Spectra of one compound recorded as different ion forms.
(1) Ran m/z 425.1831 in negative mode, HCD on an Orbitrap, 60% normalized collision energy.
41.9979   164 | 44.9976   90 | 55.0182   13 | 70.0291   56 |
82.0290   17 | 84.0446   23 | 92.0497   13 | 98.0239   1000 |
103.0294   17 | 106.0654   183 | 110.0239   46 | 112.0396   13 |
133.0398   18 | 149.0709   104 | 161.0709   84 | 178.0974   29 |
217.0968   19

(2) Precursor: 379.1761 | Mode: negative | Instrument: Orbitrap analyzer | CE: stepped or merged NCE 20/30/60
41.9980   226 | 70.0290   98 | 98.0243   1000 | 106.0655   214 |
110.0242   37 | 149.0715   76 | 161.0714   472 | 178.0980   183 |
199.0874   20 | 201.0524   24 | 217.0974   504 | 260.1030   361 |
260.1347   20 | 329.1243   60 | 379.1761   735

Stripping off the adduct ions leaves 380.1849 from 425.1831 as [M+HCOO]-; 380.1834 from 379.1761 as [M-H]-.
1. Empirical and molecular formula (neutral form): C21H24N4O3
2. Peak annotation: from the [M-H]- precursor, 260.1030 C13H14N3O3-, 217.0974 C12H13N2O2-, 161.0714 C9H9N2O-, 98.0243 C4H4NO2-, 41.9980 CNO-
3. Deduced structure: O=C(CCNC(=O)C1CC(=O)N(Cc2ccccc2)C1)NCc1cccnc1
